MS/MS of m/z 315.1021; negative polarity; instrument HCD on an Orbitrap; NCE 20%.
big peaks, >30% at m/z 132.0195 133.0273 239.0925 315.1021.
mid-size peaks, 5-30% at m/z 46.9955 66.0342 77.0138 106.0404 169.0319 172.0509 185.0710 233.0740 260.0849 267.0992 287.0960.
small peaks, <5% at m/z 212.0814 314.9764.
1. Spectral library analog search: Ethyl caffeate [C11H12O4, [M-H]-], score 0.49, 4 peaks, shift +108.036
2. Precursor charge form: [M-H]-
3. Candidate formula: C14H16N6OS
4. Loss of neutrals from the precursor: CH4S (methanethiol) to 267.0992
5. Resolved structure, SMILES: CSCCC(C(=O)Nc1ccn2nnnc2c1)n1cccc1
